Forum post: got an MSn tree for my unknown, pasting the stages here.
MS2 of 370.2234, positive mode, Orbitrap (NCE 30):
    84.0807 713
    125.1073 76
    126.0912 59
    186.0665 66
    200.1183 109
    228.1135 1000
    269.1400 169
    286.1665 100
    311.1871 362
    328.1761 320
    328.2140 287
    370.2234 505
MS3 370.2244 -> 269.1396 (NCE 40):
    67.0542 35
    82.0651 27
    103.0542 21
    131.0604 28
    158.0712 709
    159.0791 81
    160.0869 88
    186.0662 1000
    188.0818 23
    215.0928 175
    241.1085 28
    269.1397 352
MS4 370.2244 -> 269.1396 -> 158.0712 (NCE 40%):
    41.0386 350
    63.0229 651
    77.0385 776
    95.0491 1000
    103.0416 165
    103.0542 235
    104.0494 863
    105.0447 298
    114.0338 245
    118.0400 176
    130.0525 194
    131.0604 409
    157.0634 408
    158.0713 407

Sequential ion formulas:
C20H28N5O2+ -(C5H11NO)-> C15H17N4O+ -(C6H9NO)-> C9H8N3+
adduct	[M+H]+
formula	C20H27N5O2
smiles	CC(=O)NC1CCCN(C(=O)c2cc(C3CC3)nc3c2cnn3C(C)C)C1
